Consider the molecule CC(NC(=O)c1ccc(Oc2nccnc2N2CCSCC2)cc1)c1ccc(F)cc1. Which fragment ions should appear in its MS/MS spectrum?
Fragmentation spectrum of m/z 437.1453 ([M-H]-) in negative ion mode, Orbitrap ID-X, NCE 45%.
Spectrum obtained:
95.029 11
136.051 46
149.027 13
164.051 9
196.053 100
242.060 12
